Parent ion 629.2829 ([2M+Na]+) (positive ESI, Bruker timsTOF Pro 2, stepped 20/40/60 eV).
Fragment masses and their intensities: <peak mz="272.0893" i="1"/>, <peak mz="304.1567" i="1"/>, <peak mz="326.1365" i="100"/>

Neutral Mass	303.1471
Formula	C17H21NO4
Groups	carboxylic acid, amide, benzene ring, pyrrolidine
Smiles	CC1(C(=O)O)CCN(C(=O)c2ccccc2OCC2CC2)C1
